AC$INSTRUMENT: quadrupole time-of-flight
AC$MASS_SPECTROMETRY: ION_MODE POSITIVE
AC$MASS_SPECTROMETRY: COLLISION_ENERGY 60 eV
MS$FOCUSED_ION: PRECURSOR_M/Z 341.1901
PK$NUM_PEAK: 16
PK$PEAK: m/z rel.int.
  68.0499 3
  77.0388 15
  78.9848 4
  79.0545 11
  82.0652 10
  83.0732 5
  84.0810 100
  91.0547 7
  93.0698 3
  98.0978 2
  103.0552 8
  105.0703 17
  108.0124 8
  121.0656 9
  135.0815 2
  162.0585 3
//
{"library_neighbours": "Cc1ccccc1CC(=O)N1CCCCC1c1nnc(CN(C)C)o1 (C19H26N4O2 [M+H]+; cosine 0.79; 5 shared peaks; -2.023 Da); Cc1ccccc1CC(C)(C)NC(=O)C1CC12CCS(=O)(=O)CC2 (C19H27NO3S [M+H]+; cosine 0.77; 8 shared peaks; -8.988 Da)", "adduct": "[M+H]+", "neutral_mass": "340.1821", "candidate_formulas": "C10H28N8OS2 (+0.2 ppm), C17H28N2O3S (+2.2 ppm), C15H33O4PS (-2.6 ppm), C16H27F3O4 (-9.8 ppm); 41 CHNOPSFCl formulas within 10 ppm", "formula": "C17H28N2O3S", "fragments": "105.0703 C8H9+, 84.0810 C5H10N+, 77.0388 C6H5+", "diagnostic_ions": "84.0810 = tetrahydropyridinium (piperidine type), 77.0388 = phenyl", "smiles": "C1CC(NC(C)COc2c(C)cccc2C)CCN1S(C)(=O)=O", "name": "N-[1-(2,6-dimethylphenoxy)propan-2-yl]-1-methanesulfonylpiperidin-4-amine"}
